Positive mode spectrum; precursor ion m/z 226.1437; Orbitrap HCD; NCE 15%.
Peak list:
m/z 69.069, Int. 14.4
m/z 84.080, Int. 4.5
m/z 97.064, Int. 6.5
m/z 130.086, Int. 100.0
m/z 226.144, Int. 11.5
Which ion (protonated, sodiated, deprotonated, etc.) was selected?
[M+H]+
What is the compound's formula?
C12H19NO3
Can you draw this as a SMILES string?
O=C(O)C1CCCCN1C(=O)C1CCCC1
